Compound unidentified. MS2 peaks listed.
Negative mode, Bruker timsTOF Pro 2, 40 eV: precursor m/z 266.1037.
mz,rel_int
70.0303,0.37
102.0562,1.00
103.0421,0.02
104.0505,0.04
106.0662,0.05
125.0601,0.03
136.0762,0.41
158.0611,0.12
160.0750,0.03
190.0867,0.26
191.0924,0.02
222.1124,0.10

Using [M-H]-, the arithmetic 266.1037 + 1.0073 gives 267.1110 Da for M.
Formula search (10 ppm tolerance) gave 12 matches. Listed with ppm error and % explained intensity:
C13H17NO5 +1.1 ppm, 100%
C14H13N5O -3.9 ppm, 96%
C7H18N5O4P +5.0 ppm, 98%
C11H14FN5O2 -8.1 ppm, 100%
Fragment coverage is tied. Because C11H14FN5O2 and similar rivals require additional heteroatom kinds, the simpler C13H17NO5 is chosen (+1.1 ppm; RDBE 6).
MS2 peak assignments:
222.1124 C12H16NO3-, loss of carbon dioxide (CO2)
190.0867 C11H12NO2-, loss of C2H4O3
160.0750 C10H10NO-, loss of C3H6O4
158.0611 C10H8NO-, loss of C3H8O4
136.0762 C8H10NO-, loss of C5H6O4
106.0662 C7H8N-, loss of C6H8O5
104.0505 C7H6N-, loss of C6H10O5
102.0562 C4H8NO2-, loss of C9H8O3
70.0303 C3H4NO-, loss of C10H12O4
Annotated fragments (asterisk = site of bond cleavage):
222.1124 *c1cc(COC)cc(NC(=O)C(C)OC)c1
136.0762 *Nc1cc(*)cc(COC)c1
102.0562 *NC(=O)C(C)OC
70.0303 *NC(=O)C(*)C
The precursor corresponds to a C13H17NO5 species with structure COCc1cc(NC(=O)C(C)OC)cc(C(=O)O)c1.
